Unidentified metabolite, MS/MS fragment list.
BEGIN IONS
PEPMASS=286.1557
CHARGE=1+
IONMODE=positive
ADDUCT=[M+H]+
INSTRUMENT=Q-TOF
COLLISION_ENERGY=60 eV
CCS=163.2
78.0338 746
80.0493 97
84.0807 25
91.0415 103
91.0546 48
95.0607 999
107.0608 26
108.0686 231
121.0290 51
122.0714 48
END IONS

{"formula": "C16H19N3O2", "rdbe": "9", "groups": "tertiary amine; aniline nitrogen; benzene ring; pyridine", "smiles": "CN(Cc1ccnc(N)c1)CC1COc2ccccc2O1"}
